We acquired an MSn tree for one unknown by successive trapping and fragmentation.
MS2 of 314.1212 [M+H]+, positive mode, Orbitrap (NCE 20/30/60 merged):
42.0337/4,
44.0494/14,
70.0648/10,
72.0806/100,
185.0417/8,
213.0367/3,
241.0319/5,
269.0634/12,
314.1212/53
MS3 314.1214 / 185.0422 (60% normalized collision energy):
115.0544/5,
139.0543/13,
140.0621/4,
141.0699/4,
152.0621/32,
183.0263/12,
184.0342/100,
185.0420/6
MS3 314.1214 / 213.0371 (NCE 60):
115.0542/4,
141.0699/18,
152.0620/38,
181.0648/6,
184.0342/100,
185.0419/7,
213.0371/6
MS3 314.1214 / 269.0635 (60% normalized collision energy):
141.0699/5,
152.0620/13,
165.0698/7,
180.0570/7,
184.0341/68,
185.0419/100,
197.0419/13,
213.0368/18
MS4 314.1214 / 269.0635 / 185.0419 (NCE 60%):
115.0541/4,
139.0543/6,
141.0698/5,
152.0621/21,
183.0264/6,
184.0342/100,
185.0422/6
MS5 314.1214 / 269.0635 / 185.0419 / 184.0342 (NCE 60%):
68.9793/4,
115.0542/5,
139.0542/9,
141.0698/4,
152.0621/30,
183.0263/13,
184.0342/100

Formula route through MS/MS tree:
C18H20NO2S+, minus C6H11NO2 gives C12H9S+
C18H20NO2S+, minus C5H11NO gives C13H9OS+
C18H20NO2S+, minus C2H7N gives C16H13O2S+, minus C4H4O2 gives C12H9S+, minus H gives C12H8S+
What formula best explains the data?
C18H19NO2S
Inferred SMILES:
CN(C)CCOc1ccc2c(c1)Sc1ccccc1CC2=O
